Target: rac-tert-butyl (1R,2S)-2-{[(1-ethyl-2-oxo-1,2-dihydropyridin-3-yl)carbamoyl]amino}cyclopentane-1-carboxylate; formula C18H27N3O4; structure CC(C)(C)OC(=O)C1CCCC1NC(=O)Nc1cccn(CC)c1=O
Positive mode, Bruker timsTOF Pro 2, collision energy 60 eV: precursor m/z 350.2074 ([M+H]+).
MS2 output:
<mass>165.067 139.087 137.035 121.076 119.024 112.076 111.055 110.047 109.040 95.050 94.065 93.045 91.029 84.081 83.060 81.045 69.070 67.054</mass>
<intensity>31.2 51.9 100.0 4.1 27.0 13.2 52.5 7.0 17.9 4.1 3.7 40.6 10.1 7.1 2.5 10.5 3.0 6.8</intensity>
<assignment>"C8H9N2O2+" "C7H11N2O+" "C6H5N2O2+" "C7H9N2+" "C6H3N2O+" "C6H10NO+" "C5H7N2O+" "C5H6N2O+" "C5H5N2O+" "C6H7O+" "C6H8N+" "C5H5N2+" "C5H3N2+" "C5H10N+" "C4H7N2+" "C4H5N2+" "C5H9+" "C5H7+"</assignment>
CCS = 188.5
